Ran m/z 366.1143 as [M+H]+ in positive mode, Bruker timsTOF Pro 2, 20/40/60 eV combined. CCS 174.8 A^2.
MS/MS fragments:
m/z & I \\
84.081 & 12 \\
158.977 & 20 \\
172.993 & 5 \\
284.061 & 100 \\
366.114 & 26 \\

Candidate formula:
C18H21Cl2N3O
Substructures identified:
amide; benzene ring; pyrrolidine; imidazole; aryl chloride
Structure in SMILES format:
Cc1nccn1CC1CCCN1C(=O)CCc1ccc(Cl)cc1Cl
